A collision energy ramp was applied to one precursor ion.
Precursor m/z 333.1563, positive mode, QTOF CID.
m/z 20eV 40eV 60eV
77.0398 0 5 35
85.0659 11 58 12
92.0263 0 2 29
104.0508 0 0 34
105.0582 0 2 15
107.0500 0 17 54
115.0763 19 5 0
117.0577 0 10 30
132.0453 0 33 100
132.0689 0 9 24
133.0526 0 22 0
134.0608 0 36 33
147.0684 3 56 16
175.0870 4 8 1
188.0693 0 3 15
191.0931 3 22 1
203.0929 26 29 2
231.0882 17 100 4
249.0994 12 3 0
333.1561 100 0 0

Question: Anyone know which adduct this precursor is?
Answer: [M+H]+
Question: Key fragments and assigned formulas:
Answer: 249.0994 C11H13N4O3+; 231.0882 C11H11N4O2+; 203.0929 C10H11N4O+; 191.0931 C9H11N4O+; 147.0684 C7H7N4+; 133.0526 C6H5N4+; 115.0763 C6H11O2+; 107.0500 C7H7O+
Question: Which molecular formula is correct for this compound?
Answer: C16H20N4O4
Question: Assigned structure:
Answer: COc1cccc(-n2cc(NC(=O)COCC3CCCO3)nn2)c1
